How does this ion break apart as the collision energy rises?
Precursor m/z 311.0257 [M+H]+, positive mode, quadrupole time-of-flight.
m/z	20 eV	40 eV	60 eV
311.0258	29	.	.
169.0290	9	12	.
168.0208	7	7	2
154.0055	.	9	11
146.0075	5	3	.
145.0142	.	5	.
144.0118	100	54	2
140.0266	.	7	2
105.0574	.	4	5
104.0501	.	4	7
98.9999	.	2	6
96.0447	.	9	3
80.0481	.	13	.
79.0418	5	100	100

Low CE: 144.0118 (C5H6NO2S+) most intense. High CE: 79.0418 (C5H5N+) most intense.
1. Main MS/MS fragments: 154.0055 C7H5ClNO+; 144.0118 C5H6NO2S+; 79.0418 C5H5N+
2. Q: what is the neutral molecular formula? C13H11ClN2O3S
3. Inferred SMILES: O=S(=O)(c1cccnc1)N1CCOc2ccc(Cl)cc21
